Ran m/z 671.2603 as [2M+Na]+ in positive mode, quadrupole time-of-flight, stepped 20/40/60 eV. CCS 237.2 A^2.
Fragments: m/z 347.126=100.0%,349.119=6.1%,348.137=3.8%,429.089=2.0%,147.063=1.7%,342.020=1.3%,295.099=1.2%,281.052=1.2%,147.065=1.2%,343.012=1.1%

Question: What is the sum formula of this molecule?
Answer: C13H20N6O2S
Question: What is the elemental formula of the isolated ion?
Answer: C26H40N12NaO4S2+
Question: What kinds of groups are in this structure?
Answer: sulfonamide, piperidine, pyrazole, pyrimidine
Question: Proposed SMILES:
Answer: Cn1ncc2c(N3CCCC(CNS(C)(=O)=O)C3)ncnc21
